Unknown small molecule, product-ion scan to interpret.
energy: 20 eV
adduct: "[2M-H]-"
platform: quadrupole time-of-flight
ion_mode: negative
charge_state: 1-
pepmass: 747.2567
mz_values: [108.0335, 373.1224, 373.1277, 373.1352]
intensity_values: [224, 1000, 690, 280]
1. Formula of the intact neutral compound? C17H16F2N6O2
2. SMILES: O=C(CCc1nc(-c2nnc[nH]2)no1)N1CCC(c2c(F)cccc2F)C1
